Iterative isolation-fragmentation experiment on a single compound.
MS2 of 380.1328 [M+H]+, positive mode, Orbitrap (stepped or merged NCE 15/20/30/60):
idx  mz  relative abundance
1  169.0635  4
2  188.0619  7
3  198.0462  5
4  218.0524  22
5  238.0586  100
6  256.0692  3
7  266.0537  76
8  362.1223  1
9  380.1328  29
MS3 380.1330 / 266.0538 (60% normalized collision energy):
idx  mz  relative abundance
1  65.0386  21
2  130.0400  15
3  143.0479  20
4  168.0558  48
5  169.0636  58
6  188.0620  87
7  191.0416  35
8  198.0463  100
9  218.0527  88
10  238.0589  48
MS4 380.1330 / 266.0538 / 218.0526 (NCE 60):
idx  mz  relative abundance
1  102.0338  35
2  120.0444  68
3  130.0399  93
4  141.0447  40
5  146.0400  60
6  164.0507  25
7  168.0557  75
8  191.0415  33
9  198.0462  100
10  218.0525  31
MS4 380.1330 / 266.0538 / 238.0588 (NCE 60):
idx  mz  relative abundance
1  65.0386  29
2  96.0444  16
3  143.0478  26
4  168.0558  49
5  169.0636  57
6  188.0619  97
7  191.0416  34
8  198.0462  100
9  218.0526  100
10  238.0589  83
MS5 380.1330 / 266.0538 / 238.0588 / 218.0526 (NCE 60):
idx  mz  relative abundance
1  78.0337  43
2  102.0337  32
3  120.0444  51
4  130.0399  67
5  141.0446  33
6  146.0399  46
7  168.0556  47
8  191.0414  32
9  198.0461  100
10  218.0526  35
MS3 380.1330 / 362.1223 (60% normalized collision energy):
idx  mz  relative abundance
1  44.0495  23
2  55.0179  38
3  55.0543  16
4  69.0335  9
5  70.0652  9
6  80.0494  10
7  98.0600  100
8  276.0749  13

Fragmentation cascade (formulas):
C17H17F3N5O2+, minus C5H10N2O gives C12H7F3N3O+, minus CHFO gives C11H6F2N3+
C17H17F3N5O2+, minus C5H10N2O gives C12H7F3N3O+, minus CO gives C11H7F3N3+, minus FH gives C11H6F2N3+
C17H17F3N5O2+, minus H2O gives C17H15F3N5O+
Q: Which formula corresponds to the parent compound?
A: C17H16F3N5O2
Q: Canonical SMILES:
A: O=C1CC(CNC(=O)c2cccc(Nc3nccc(C(F)(F)F)n3)c2)CN1
